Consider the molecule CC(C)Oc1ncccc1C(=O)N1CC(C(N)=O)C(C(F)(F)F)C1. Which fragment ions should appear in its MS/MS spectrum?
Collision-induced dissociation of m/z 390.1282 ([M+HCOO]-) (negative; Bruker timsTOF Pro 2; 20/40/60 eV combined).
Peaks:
mass/charge	Abund	ion
344.121	4	C15H17F3N3O3-
324.117	56	C15H16F2N3O3-
304.110	56	C15H15FN3O3-
284.104	100	C15H14N3O3-
226.063	4
198.067	4	C11H8N3O-
198.043	4
196.051	7	C11H6N3O-
179.083	44	C9H11N2O2-
137.035	12	C6H5N2O2-
132.026	2
122.025	2	C6H4NO2-
121.040	5	C6H5N2O-
112.020	8	C5H3FNO-
94.029	3	C5H4NO-
92.013	12	C5H2NO-
